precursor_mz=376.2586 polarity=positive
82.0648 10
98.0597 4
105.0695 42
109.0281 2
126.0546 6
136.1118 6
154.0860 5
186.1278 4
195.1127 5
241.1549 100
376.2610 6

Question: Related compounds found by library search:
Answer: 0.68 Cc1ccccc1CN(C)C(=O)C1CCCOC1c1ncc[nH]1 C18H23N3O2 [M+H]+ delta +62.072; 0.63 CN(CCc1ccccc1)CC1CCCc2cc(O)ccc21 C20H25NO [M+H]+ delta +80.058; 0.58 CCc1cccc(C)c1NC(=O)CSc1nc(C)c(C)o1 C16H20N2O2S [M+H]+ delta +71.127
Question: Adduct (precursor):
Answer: [M+H]+
Question: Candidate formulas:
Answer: C16H34ClN7O (0.0 ppm), C16H33F4N3O2 (+1.2 ppm), C21H33N3O3 (-2.3 ppm); 11 CHNOPSFCl formulas within 5 ppm
Question: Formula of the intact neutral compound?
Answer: C21H33N3O3
Question: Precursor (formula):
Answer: C21H34N3O3+
Question: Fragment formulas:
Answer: 241.1549 C12H21N2O3+, 195.1127 C10H15N2O2+, 154.0860 C8H12NO2+, 136.1118 C9H14N+, 105.0695 C8H9+, 98.0597 C5H8NO+, 82.0648 C5H8N+
Question: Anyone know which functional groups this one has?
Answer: tertiary amine, urea, benzene ring, morpholine
Question: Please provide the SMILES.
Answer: O1CCN(C2(CNC(=O)N(C)Cc3cccc(C)c3)CC(OCC)C2)CC1
Question: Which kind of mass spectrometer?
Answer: Orbitrap ID-X
Question: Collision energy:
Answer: NCE 30
